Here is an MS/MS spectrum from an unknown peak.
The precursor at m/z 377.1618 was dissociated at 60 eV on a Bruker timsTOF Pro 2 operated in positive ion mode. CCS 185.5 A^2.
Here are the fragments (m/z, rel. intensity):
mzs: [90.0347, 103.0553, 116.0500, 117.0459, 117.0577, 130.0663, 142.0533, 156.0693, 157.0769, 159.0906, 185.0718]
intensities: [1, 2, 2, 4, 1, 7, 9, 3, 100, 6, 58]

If [M+H]+ is correct, the neutral compound is 377.1618 - 1.0073 = 376.1545 Da.
Formula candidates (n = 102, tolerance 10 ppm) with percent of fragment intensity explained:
C18H21FN4O4 -0.4 ppm, 100%
C19H25N2O4P -1.8 ppm, 100%
C21H20N4O3 +2.6 ppm, 100%
Candidate C21H20N4O3 preferred (+2.6 ppm, RDBE 14); candidates such as C18H21FN4O4 achieve the same coverage only with more heteroatom kinds.
Breaking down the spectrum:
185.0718 C11H9N2O+, loss of C10H12N2O2
157.0769 C10H9N2+, loss of C11H12N2O3
156.0693 C10H8N2+, loss of C11H13N2O3
142.0533 C9H6N2+, loss of C12H15N2O3
130.0663 C9H8N+, loss of C12H13N3O3
117.0459 C7H5N2+, loss of C14H16N2O3
Output: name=2,3-dimethyl-N-{4-[(2-oxo-1,3-oxazolidin-3-yl)methyl]phenyl}quinoxaline-6-carboxamide; formula=C21H20N4O3; smiles=Cc1nc2ccc(C(=O)Nc3ccc(CN4CCOC4=O)cc3)cc2nc1C
